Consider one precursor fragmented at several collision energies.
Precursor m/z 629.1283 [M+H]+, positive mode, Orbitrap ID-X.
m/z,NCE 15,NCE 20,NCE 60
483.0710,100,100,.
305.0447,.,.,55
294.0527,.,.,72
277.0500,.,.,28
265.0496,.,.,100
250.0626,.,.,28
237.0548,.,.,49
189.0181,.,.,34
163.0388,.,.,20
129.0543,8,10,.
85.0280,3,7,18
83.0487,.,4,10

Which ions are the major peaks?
483.0710 C27H15O9+, 305.0447 C18H9O5+, 294.0527 C17H10O5+, 277.0500 C17H9O4+, 189.0181 C10H5O4+, 163.0388 C9H7O3+, 129.0543 C6H9O3+, 85.0280 C4H5O2+
Formula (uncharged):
C33H24O13
Assigned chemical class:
Coumarins and derivatives / Coumarin glycosides
Any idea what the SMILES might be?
C1(O)C(Oc2ccc3ccc(=O)oc3c2-c2c(O)ccc3cc(Oc4ccc5ccc(=O)oc5c4)c(=O)oc23)OC(C)C(O)C1O
What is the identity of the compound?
Edgeworoside A
Dominant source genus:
Edgeworthia
